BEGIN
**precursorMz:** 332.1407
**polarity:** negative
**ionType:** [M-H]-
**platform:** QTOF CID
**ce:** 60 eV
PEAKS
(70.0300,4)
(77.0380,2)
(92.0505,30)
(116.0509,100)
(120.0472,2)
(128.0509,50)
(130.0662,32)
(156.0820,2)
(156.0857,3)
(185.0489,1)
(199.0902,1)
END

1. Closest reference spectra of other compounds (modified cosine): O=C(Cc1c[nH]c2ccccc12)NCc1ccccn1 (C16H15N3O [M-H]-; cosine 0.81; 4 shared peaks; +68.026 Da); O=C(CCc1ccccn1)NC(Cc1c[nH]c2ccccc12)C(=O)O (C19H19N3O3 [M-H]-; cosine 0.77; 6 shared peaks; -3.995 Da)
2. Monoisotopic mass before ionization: 333.1477
3. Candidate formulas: C11H21FN7O2P (+0.4 ppm), C20H19N3O2 (+0.7 ppm), C16H15N9 (+8.8 ppm); 47 CHNOPSFCl formulas within 10 ppm
4. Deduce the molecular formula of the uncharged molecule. C20H19N3O2
5. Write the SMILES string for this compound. O=C(Cc1c[nH]c2ccccc12)NC1CCN(c2ccccc2)C1=O
